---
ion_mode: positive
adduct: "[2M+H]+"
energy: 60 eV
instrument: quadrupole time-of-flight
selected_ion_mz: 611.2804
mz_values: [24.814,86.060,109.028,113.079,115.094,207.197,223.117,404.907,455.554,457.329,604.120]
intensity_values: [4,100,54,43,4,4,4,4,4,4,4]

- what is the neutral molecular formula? C15H19N3O4
- What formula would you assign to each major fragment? 109.028 C6H5O2+; 86.060 C4H8NO+
- Connectivity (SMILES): CC(C)c1nnc(C2COCCN2C(=O)Cc2ccoc2)o1
- Any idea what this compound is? 2-(furan-3-yl)-1-{3-[5-(propan-2-yl)-1,3,4-oxadiazol-2-yl]morpholin-4-yl}ethan-1-one
